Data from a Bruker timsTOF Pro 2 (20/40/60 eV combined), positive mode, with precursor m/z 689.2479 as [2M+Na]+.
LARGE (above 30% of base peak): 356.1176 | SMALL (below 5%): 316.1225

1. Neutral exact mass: 333.1289
2. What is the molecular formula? C17H17F2N3O2
